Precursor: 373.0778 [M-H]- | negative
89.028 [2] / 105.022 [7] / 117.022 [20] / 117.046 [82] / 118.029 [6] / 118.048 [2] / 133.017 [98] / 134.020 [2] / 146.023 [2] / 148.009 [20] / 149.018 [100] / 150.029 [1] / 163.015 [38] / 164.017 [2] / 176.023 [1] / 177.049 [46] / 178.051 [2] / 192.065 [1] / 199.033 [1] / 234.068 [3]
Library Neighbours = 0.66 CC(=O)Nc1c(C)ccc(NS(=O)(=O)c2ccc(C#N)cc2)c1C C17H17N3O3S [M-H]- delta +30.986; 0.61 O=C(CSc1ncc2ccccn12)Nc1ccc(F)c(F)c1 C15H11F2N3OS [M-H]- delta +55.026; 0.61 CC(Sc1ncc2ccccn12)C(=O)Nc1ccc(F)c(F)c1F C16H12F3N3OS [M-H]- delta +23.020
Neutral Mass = 374.0849
Formula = C17H15FN4O3S
Precursor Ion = C17H14FN4O3S-
Smiles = c1([N+](=O)[O-])ccc(F)c(NC(=O)CSc2nc3ccccc3n2CC)c1
Instrument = Bruker timsTOF Pro 2
Collision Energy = 60 eV
Ccs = 187.5
